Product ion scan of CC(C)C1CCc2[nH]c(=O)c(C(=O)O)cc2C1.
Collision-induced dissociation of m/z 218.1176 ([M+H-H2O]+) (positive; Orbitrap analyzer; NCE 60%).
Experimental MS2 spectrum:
strong (>30%): 41.0384 [C3H5+] 79.0538 91.0538 93.0695 95.0487 103.0537 105.0694
